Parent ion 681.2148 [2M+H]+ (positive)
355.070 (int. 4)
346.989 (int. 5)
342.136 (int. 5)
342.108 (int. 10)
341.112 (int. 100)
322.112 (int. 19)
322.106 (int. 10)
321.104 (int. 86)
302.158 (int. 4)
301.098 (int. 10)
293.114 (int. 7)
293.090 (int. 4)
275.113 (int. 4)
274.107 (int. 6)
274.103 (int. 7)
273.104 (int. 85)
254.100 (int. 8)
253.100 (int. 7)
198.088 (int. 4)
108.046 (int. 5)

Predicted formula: C16H15F3N2O3
State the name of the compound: N-[(2-hydroxypyridin-4-yl)methyl]-2-[2-(trifluoromethyl)phenoxy]propanamide
Identify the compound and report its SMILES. CC(Oc1ccccc1C(F)(F)F)C(=O)NCc1ccnc(O)c1
Instrument: Bruker timsTOF Pro 2
Collision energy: 40 eV
CCS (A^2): 235.1
